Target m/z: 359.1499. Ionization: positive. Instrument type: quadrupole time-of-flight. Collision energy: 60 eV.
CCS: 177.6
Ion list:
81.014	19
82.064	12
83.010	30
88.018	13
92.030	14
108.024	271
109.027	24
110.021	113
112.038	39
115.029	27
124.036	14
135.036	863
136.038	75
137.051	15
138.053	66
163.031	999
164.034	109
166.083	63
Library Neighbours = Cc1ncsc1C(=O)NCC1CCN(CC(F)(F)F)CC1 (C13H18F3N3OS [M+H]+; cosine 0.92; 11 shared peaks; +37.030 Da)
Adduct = [M+H]+
Formula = C16H18F4N4O
Smiles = CN(C(=O)c1ccc2[nH]cnc2c1F)C1CCN(CC(F)(F)F)CC1
